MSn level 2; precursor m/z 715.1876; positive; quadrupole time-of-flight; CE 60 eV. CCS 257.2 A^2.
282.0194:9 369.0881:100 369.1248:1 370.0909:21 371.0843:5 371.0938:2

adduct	[2M+Na]+
formula	C17H18N2O4S
fragments	369.0881 C17H18N2NaO4S+; 282.0194 C13H9NNaO3S+
groups	amide; alcohol; pyrrolidine; furan; thiophene
smiles	O=C(Nc1sc2c(c1C(=O)N1CCC(O)C1)CCC2)c1ccco1
